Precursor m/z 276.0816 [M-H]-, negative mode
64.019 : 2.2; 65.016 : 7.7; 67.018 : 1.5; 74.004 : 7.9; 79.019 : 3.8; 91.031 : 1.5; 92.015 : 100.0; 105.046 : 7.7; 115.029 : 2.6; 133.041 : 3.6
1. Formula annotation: C13H15N3O2S
2. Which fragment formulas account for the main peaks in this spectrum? 105.046 C6H5N2-, 79.019 C5H3O-, 65.016 C3HN2-
3. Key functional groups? amide; thioether; furan; pyrazole
4. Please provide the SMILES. O=C(NC1CCSCC1)c1cc(-c2ccco2)[nH]n1
5. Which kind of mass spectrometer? Bruker timsTOF Pro 2
6. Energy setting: 60 eV
7. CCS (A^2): 170.6
